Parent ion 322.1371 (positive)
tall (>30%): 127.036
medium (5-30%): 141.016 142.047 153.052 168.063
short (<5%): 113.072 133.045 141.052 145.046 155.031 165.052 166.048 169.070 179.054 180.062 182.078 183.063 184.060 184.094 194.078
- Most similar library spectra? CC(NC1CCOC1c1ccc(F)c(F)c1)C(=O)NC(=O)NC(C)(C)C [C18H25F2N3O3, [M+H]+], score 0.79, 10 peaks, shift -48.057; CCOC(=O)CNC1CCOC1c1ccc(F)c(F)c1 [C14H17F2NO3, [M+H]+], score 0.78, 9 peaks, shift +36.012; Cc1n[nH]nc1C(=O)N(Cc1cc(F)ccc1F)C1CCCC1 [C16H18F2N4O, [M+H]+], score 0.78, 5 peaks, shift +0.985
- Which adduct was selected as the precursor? [M+H]+
- Chemical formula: C16H17F2N3O2
- Translate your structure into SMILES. Fc1ccc(C2OCCC2NCc2noc(C3CC3)n2)cc1F
- Instrument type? Bruker timsTOF Pro 2
- Collision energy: 40 eV
- Collision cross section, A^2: 178.4
